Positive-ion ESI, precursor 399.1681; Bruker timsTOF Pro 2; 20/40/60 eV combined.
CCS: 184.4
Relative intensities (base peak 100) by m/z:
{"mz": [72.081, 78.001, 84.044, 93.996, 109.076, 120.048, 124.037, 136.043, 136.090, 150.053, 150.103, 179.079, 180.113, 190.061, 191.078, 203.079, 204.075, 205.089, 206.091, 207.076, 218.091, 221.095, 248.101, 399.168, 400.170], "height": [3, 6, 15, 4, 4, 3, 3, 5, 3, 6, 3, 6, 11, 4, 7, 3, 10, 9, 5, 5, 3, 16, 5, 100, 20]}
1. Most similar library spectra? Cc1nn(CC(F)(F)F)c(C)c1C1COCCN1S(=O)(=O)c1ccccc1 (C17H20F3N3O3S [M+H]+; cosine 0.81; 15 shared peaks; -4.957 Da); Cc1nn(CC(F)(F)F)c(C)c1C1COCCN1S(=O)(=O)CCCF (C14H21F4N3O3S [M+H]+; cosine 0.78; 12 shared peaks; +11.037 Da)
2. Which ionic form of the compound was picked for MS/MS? [M+H]+
3. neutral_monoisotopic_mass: 398.1599
4. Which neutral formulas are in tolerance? C15H25F3N4O3S (+2.2 ppm), C11H24F2N10S2 (+3.4 ppm), C12H23F5N4O5 (+4.9 ppm), C23H27ClN2S (+6.2 ppm); 119 CHNOPSFCl formulas within 10 ppm
5. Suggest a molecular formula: C15H25F3N4O3S
6. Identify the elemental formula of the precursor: C15H26F3N4O3S+
7. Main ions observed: 221.095 C8H17N2O3S+, 204.075 C8H9F3N3+, 191.078 C8H10F3N2+, 180.113 C9H14N3O+, 84.044 C4H6NO+
8. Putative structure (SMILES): CN(C(C)C)S(=O)(=O)N1CCOCC1c1c(C)nn(CC(F)(F)F)c1C
